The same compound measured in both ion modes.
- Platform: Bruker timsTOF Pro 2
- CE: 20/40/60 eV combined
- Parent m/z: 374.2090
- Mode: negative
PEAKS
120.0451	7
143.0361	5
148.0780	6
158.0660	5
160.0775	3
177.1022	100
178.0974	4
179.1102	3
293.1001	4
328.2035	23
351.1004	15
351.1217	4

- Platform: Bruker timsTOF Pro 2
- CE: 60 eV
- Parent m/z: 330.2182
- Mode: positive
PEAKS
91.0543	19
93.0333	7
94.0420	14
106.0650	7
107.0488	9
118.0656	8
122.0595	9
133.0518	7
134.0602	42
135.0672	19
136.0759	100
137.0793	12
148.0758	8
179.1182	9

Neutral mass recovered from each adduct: 329.2108 from 374.2090 as [M+HCOO]-, 329.2109 from 330.2182 as [M+H]+.
Question: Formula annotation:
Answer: C19H27N3O2
Question: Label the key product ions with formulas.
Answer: from the [M+H]+ precursor, 179.1182 C10H15N2O+, 136.0759 C8H10NO+, 134.0602 C8H8NO+, 107.0488 C7H7O+, 91.0543 C7H7+
Question: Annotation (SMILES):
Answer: O=C(NCC1(C2CC2)CCC1)N1CCN(c2cccc(O)c2)CC1
Question: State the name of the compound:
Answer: N-[(1-cyclopropylcyclobutyl)methyl]-4-(3-hydroxyphenyl)piperazine-1-carboxamide
